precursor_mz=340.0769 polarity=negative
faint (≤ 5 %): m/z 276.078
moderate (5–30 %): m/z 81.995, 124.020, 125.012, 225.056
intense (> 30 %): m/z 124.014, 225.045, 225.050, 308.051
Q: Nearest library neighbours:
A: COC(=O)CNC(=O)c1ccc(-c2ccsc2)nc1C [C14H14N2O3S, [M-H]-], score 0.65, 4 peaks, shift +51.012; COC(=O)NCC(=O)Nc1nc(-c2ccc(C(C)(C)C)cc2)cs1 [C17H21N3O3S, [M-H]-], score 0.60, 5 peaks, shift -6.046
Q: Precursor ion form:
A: [M-H]-
Q: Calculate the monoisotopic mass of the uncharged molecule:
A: 341.0834
Q: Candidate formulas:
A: C17H15N3O3S (+2.2 ppm), C11H17F2N3O5S (-4.5 ppm), C7H16ClF4N7S (+8.6 ppm); 85 CHNOPSFCl formulas within 10 ppm
Q: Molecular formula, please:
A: C17H15N3O3S
Q: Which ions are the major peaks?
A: 308.051 C16H10N3O2S-, 225.050 C13H9N2S-
Q: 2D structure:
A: c1cccc2ccc(-c3csc(NC(=O)CNC(=O)OC)n3)cc12
Q: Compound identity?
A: methyl N-({[4-(naphthalen-2-yl)-1,3-thiazol-2-yl]carbamoyl}methyl)carbamate
Q: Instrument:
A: Bruker timsTOF Pro 2
Q: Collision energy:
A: 40 eV
Q: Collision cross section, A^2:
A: 187.2
